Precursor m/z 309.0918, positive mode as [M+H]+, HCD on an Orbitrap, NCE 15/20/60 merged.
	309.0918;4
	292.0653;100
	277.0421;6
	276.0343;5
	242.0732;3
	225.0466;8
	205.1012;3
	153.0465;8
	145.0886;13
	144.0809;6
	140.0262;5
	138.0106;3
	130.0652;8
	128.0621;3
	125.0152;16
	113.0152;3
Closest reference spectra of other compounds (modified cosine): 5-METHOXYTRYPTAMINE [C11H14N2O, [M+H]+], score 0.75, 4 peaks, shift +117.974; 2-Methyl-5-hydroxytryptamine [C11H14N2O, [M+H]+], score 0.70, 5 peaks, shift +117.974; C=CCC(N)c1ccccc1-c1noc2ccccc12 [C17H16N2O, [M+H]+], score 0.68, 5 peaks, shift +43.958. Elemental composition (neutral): C16H18Cl2N2. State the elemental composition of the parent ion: C16H19Cl2N2+. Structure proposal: CC(N)(c1ccc(Cl)cc1)C(C)(N)c1ccc(Cl)cc1.
